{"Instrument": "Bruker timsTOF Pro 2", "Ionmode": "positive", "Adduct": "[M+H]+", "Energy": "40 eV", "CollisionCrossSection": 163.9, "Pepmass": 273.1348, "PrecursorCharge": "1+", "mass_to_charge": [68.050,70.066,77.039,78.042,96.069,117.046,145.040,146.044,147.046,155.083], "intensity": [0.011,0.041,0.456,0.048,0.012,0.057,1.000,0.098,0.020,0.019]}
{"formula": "C14H16N4O2", "groups": "amide, aniline nitrogen, benzene ring", "smiles": "CN(CC(=O)NC1CC1)c1nc(-c2ccccc2)no1"}
